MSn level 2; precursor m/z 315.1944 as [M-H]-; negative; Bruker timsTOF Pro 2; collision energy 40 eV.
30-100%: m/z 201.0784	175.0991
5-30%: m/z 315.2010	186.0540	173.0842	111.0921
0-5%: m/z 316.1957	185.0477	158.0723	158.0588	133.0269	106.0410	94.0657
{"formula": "C16H24N6O", "smiles": "CC(C)c1nnc2ccc(NC(=O)N3CCCCC3CN)cn12"}
